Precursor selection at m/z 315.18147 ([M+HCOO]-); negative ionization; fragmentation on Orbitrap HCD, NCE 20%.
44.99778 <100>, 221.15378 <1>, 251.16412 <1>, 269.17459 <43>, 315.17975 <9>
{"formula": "C15H26O4", "fragments": "269.17459 C15H25O4-", "class": "Alcohols and polyols", "np_class": "Terpenoids > Sesquiterpenoids > Drimane sesquiterpenoids", "groups": "alcohol", "name": "12-Hydroxy-6-epi-albrassitriol", "smiles": "CC1(C)CCCC2(C)C1C(O)C=C(CO)C2(O)CO", "main_family": "Trichocomaceae"}
